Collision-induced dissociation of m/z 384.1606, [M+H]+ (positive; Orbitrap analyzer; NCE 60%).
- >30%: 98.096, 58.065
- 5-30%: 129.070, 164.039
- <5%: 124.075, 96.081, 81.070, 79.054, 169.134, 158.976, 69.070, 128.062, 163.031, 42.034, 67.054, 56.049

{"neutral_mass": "383.1531", "precursor_ion": "C19H28Cl2N3O+", "fragments": "129.070 C10H9+, 98.096 C6H12N+, 58.065 C3H8N+", "diagnostic_ions": "58.065 = dimethyliminium", "formula": "C19H27Cl2N3O", "rdbe": "7", "groups": "tertiary amine; urea; benzene ring; piperidine; aryl chloride", "smiles": "C1(c2ccc(Cl)cc2Cl)CC1CNC(=O)N1CCC(CN(C)C)CC1"}
